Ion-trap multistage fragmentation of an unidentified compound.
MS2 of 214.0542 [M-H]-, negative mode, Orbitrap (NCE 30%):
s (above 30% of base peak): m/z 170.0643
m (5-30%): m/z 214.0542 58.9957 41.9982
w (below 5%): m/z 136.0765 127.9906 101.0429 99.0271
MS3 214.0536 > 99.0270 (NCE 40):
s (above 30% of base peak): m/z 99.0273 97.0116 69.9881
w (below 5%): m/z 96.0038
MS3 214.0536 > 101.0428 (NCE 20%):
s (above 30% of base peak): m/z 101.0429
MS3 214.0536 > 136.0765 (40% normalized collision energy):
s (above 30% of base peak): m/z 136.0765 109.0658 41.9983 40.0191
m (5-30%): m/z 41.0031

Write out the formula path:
C9H12NO3S- -(C4H5NO3)-> C5H7S-
C9H12NO3S- -(C4H3NO3)-> C5H9S-
C9H12NO3S- -(CH2O2S)-> C8H10NO-
Question: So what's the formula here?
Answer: C9H13NO3S
Question: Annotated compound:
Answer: (8S)-10-OXO-6-THIA-9-AZASPIRO[4.5]DECANE-8-CARBOXYLIC ACID
Question: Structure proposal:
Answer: O=C(O)C1CSC2(CCCC2)C(=O)N1
